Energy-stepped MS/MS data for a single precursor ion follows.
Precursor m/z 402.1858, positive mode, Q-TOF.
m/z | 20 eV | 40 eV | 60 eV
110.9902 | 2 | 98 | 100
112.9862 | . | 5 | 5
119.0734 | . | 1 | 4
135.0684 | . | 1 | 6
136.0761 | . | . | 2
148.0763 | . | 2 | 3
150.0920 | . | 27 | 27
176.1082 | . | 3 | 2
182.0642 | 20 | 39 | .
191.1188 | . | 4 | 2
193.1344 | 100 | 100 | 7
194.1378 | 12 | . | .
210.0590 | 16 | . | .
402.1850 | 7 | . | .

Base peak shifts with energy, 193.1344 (C11H17N2O+) first, then 110.9902 (C5H3OS+) at the top of the ramp.
1. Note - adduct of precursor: [M+H]+
2. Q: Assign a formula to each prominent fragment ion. 210.0590 C10H12NO2S+, 193.1344 C11H17N2O+, 182.0642 C9H12NOS+, 150.0920 C9H12NO+, 110.9902 C5H3OS+
3. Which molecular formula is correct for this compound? C21H27N3O3S
4. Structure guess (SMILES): C1CN(c2cccc(OC)c2)CCN1C(=O)C(NC(=O)c1cccs1)C(C)C
